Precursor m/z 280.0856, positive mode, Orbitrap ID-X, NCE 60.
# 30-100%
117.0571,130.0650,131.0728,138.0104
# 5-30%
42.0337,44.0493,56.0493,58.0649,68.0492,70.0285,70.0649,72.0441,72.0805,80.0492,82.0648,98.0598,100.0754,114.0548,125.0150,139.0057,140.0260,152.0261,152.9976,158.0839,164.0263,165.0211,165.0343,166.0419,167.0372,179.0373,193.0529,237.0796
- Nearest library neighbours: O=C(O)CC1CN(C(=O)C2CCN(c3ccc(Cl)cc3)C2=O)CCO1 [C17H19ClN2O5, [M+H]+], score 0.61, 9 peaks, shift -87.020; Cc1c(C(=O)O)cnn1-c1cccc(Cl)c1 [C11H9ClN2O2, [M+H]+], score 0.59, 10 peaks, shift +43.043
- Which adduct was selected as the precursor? [M+H]+
- Neutral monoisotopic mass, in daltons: 279.0775
- Determine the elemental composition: C13H14ClN3O2
- Which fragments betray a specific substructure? 100.0754 = methylene-morpholinium
- Which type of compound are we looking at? Benzenoids > Benzene and substituted derivatives > Halobenzenes
- Candidate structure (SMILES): O=C1N=C(N2CCOCC2)CN1c1ccc(Cl)cc1
- What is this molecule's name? Imepitoin
